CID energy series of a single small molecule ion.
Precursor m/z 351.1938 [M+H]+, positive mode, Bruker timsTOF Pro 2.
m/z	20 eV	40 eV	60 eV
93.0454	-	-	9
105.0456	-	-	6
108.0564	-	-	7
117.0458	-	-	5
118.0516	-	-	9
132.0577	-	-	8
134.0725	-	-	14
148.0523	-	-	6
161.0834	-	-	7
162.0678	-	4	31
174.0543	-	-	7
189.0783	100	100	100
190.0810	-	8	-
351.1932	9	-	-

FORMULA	C19H22N6O
NAME	1-{2',5'-dimethyl-2'H-[1,3'-bipyrazole]-4'-carbonyl}-N-phenylpyrrolidin-3-amine
SMILES	c1ccccc1NC1CCN(C(=O)c2c(C)nn(C)c2-n2cccn2)C1
